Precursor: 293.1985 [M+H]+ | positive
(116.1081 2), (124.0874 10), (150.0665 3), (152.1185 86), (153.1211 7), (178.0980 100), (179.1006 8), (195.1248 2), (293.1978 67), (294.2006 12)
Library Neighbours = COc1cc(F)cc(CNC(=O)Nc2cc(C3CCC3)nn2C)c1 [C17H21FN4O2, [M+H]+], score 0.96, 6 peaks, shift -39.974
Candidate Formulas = C13H29N2O3P (-1.2 ppm), C15H24N4O2 (+4.4 ppm), C15H32OS2 (+6.0 ppm), C12H28N4O2S (-7.1 ppm), C20H24N2 (-9.3 ppm); 12 CHNOPSFCl formulas within 10 ppm
Formula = C15H24N4O2
Precursor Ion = C15H25N4O2+
Fragments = 178.0980 C9H12N3O+, 152.1185 C8H14N3+, 124.0874 C6H10N3+
Rdbe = 6
Smiles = Cn1nc(C2CCC2)cc1NC(=O)NC1(C)CCOCC1
Instrument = Bruker timsTOF Pro 2
Collision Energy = 20 eV
